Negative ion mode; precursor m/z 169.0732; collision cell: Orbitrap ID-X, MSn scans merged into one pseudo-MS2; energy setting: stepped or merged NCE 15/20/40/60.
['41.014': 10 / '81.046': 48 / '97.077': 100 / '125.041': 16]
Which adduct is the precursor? [M-H]-
Neutral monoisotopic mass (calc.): 170.0804
Neutral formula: C6H10N4O2
What's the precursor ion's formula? C6H9N4O2-
Inferred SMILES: CC(C)(C)n1nnc(C(=O)O)n1
